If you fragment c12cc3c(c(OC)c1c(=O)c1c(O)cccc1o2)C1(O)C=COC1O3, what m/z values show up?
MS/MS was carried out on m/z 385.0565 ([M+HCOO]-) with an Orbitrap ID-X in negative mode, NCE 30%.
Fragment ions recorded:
High (30-100%)	44.998,309.039,339.049
Mid (5-30%)	255.065,281.044,317.065
